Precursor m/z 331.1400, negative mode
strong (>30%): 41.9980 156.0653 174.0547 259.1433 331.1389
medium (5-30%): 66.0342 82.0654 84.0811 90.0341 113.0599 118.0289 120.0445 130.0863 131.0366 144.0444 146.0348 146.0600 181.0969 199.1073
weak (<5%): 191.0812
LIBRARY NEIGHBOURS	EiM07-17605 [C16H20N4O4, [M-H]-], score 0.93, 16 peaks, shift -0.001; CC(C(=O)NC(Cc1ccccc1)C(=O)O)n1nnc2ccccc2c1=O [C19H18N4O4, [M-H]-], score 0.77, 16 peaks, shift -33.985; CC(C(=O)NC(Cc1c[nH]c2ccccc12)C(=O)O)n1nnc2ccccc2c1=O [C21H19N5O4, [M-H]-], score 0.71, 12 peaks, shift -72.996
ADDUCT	[M-H]-
CANDIDATE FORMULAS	C16H20N4O4 (-3.5 ppm), C15H28Cl2F2O (-3.8 ppm), C16H25FO4S (+4.6 ppm); 25 CHNOPSFCl formulas within 5 ppm
FORMULA	C16H20N4O4
PRECURSOR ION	C16H19N4O4-
FRAGMENTS	146.0348 C7H4N3O-, 130.0863 C6H12NO2-, 120.0445 C7H6NO-, 113.0599 C6H9O2-, 84.0811 C5H10N-, 82.0654 C5H8N-, 66.0342 C4H4N-, 41.9980 CNO-
DIAGNOSTIC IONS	41.9980 = cyanate
RDBE	9
SMILES	CC(C)CC(NC(=O)C(C)n1nnc2ccccc2c1=O)C(=O)O
INSTRUMENT	Orbitrap ID-X
COLLISION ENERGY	merged NCE 15/20/60
